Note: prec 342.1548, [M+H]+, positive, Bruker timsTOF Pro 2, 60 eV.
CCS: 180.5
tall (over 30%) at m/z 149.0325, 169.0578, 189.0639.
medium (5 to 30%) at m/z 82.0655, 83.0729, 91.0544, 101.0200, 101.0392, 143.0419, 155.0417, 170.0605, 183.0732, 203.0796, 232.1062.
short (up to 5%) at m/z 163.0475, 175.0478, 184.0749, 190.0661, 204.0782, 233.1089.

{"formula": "C15H18F3N5O", "smiles": "C(F)(F)(F)c1cc(C2CCCN(Cc3nnc(C4CC4)o3)C2)n[nH]1"}
